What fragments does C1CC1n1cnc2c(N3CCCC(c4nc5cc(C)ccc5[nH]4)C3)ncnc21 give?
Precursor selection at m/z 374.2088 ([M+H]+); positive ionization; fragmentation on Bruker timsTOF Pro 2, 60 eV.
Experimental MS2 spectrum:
strong (>30%): 183.0925 184.1000 199.1236
medium (5-30%): 106.0661 133.0768 145.0769 146.0836 157.0769 159.0925 170.0845 171.0918 173.1082 176.0941 188.0941 197.1086 242.1405
weak (<5%): 136.0630 169.0769 200.0932 202.1094
Ion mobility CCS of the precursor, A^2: 192.2
